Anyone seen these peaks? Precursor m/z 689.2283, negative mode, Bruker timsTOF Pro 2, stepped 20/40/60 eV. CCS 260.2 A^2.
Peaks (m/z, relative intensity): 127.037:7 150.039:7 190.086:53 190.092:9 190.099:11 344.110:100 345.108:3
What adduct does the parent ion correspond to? [2M-H]-. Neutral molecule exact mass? 345.1176. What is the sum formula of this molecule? C19H17F2NO3. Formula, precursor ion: C38H33F4N2O6-. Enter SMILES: OC(=O)C1CN(C(=O)Cc2c(F)cccc2F)CC1c1ccccc1.
